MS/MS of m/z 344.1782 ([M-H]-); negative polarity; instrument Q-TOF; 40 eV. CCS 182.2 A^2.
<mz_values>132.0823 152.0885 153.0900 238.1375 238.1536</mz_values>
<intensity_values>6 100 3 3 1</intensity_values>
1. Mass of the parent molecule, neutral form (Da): 345.1853
2. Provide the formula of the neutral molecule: C19H24FN3O2
3. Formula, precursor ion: C19H23FN3O2-
4. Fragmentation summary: 238.1375 C12H17FN3O-; 152.0885 C9H11FN-; 132.0823 C9H10N-
5. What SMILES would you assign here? CN(C)Cc1ccc(CNC(=O)N(C)Cc2ccc(O)cc2)cc1F
